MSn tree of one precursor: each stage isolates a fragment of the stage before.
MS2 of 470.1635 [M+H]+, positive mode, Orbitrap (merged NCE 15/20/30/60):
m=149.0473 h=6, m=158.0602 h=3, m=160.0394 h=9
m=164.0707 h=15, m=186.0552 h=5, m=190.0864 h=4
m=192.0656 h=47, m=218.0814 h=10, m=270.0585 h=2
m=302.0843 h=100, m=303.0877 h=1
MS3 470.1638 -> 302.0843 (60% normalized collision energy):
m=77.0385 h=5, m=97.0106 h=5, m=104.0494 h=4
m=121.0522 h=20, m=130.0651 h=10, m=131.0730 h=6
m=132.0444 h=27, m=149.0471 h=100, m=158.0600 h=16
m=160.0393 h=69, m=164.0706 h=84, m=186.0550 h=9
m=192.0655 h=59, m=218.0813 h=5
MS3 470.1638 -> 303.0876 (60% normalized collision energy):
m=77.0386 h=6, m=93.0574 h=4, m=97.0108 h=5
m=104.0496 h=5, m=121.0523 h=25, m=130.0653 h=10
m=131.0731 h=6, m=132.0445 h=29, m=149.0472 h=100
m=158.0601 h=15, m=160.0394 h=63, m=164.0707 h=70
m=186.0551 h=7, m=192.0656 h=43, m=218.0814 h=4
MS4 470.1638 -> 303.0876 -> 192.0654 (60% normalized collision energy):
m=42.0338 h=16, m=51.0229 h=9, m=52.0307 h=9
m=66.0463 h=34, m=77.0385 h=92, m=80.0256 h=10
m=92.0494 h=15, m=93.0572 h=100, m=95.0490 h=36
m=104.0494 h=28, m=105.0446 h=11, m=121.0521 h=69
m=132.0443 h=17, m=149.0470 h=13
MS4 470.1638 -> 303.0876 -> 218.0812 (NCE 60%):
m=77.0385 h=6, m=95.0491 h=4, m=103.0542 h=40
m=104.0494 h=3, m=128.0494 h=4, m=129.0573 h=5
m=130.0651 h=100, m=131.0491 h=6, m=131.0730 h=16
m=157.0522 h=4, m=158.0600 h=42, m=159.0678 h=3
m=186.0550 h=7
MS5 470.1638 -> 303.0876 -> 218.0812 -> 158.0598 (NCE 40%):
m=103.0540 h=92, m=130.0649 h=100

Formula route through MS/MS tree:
C25H28NO6S+ -(C9H12O3)-> C16H16NO3S+
Deduce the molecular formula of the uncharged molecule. C25H27NO6S. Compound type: Phenylquinolines. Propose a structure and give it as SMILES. COC(=O)C1=C(C)NC2=C(C(=O)CC(c3cccs3)C2)C1c1ccc(OC)c(OC)c1OC.
